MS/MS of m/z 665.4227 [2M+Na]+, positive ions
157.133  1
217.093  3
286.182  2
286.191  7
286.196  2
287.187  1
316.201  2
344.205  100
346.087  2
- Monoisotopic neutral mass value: 321.2165
- what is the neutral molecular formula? C16H27N5O2
- Can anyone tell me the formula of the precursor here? C32H54N10NaO4+
- Substructure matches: amide; alcohol; tertiary amine
- Give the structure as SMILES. C(=O)(CN(CC)C1CC1)NC1CCCCC1n1cc(CO)nn1
- Chemical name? 2-[cyclopropyl(ethyl)amino]-N-[(1S,2R)-2-[4-(hydroxymethyl)-1H-1,2,3-triazol-1-yl]cyclohexyl]acetamide
- MS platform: Bruker timsTOF Pro 2
- CE: 60 eV
- CCS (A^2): 257.6
